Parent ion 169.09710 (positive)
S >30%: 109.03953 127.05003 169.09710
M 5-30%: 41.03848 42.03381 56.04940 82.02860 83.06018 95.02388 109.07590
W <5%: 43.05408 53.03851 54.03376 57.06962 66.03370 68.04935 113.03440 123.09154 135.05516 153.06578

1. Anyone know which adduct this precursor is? [M+H]+
2. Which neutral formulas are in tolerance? C8H12N2O2 (-0.3 ppm)
3. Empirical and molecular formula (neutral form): C8H12N2O2
4. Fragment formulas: 127.05003 C5H7N2O2+; 109.07590 C6H9N2+; 109.03953 C5H5N2O+; 95.02388 C4H3N2O+; 83.06018 C4H7N2+; 43.05408 C3H7+; 41.03848 C3H5+
5. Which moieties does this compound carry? carboxylic acid, pyrazole
6. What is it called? 1-methyl-3-(propan-2-yl)-1H-pyrazole-4-carboxylic acid
7. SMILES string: CC(C)c1nn(C)cc1C(=O)O
8. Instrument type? Orbitrap ID-X, MSn scans merged into one pseudo-MS2
9. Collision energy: NCE 20/30/40/60 merged
